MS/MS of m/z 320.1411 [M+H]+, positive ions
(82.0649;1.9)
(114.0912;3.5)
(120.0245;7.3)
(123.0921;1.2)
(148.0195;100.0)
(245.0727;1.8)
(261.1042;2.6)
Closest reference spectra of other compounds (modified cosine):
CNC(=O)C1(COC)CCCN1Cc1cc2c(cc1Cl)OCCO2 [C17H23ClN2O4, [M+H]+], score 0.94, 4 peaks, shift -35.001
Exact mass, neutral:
319.1332
State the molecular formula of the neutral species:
C16H18FN3O3
Assign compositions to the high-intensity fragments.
148.0195 C8H3FNO+, 120.0245 C7H3FN+, 114.0912 C6H12NO+
Substructure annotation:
amide, methoxy, nitrile, benzene ring, pyrrolidine, aryl fluoride
Structural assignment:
CNC(=O)C1(COC)CCCN1C(=O)c1ccc(F)c(C#N)c1
Instrument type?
Bruker timsTOF Pro 2
Energy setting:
40 eV
CCS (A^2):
174.9
